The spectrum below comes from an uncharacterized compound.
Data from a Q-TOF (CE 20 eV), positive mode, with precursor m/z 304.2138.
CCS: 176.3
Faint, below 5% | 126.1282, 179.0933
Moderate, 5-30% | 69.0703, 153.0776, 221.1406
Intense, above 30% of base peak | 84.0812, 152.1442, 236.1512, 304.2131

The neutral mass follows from [M+H]+ as 304.2138 - 1.0073 = 303.2065 Da.
Taking C16H25N5O from the 8 candidates at 10 ppm (+2.0 ppm error, RDBE 7).
Fragment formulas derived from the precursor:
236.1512 C11H18N5O+, loss of C5H8
221.1406 C11H17N4O+, loss of C5H9N
153.0776 C6H9N4O+, loss of C10H17N
84.0812 C5H10N+, loss of C11H16N4O; tetrahydropyridinium (piperidine type)
69.0703 C5H9+, loss of C11H17N5O
Confirmed: CC(C1CC1)N(C(=O)c1ncn(C2CCCNC2)n1)C1CC1 (C16H25N5O).
